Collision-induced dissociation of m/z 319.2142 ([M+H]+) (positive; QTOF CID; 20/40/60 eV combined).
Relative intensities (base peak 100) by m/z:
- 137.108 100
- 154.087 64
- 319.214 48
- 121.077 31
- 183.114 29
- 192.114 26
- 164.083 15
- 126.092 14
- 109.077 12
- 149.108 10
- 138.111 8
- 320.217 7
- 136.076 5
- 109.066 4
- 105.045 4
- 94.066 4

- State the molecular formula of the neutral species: C17H26N4O2
- Structure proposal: Cn1ncc(C2CCC2)c1CNC(=O)N1CCC2CCC(O)C21
